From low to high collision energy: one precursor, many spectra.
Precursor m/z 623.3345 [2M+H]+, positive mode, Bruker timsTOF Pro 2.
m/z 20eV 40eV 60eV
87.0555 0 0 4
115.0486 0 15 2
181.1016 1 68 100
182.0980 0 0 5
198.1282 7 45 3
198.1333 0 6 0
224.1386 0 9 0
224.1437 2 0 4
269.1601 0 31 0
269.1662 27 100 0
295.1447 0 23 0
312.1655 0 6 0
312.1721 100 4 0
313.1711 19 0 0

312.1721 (C18H22N3O2+) rules the low-energy spectrum, and 181.1016 (C14H13+) rules the high-energy one.
Formula: C18H21N3O2
Smiles: Cc1cccc(-c2cccc(CNC(=O)C(C)NC(N)=O)c2)c1
Name: 2-(carbamoylamino)-N-({3'-methyl-[1,1'-biphenyl]-3-yl}methyl)propanamide
